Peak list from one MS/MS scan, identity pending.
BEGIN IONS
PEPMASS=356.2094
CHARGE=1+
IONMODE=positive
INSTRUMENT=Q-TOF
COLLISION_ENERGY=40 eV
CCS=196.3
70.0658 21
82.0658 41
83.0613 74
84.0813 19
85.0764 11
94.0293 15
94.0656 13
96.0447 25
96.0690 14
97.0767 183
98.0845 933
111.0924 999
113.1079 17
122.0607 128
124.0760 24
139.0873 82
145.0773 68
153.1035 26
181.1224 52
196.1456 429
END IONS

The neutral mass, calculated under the [M+H]+ assumption, is 356.2094 - 1.0073 = 355.2021 Da.
10 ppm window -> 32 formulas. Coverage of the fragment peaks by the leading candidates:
C16H26FN5O3 +0.4 ppm, 100%
C17H30N3O3P -1.0 ppm, 100%
C18H30ClN3O2 -1.5 ppm, 100%
C19H25N5O2 +3.7 ppm, 100%
C16H29N5O2S -5.8 ppm, 100%
Candidate C19H25N5O2 preferred (+3.7 ppm, RDBE 10); candidates such as C16H26FN5O3 achieve the same coverage only with more heteroatom kinds.
Assigned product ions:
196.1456 C10H18N3O+, loss of C9H8N2O
139.0873 C7H11N2O+, loss of C12H15N3O
122.0607 C7H8NO+, loss of C12H18N4O
111.0924 C6H11N2+, loss of C13H15N3O2
98.0845 C5H10N2+, loss of C14H16N3O2
97.0767 C5H9N2+, loss of C14H17N3O2
83.0613 C4H7N2+, loss of C15H19N3O2
Annotated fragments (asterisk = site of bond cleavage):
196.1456 *CN1CCN(CC(=O)NC2CC2)CC1
111.0924 *CN1CCN(C*)CC1
83.0613 *N1CCN(*)CC1
This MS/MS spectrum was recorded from Cc1ccc(-c2noc(CN3CCN(CC(=O)NC4CC4)CC3)n2)cc1, which has the formula C19H25N5O2.
